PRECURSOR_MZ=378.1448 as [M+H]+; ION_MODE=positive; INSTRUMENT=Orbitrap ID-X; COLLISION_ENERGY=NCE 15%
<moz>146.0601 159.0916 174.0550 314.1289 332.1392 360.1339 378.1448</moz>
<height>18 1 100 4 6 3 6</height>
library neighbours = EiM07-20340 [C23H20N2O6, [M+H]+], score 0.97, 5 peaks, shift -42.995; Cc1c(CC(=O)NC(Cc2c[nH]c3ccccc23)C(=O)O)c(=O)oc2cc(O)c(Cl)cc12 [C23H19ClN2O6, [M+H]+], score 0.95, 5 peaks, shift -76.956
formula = C21H19N3O4
fragments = 332.1392 C20H18N3O2+, 174.0550 C10H8NO2+, 146.0601 C9H8NO+
smiles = c12ccccc1C(=O)N(CC(=O)NC(Cc1c[nH]c3ccccc13)C(=O)O)C2
